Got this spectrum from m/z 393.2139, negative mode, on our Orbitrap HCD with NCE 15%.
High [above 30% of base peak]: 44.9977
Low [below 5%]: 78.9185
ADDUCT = [M+HCOO]-
FORMULA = C18H28N4O3
GROUPS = amide, alcohol, piperidine
SMILES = O=C(C(O)C1CCOCC1)N1CCC(c2nnc3n2CCCC3)CC1
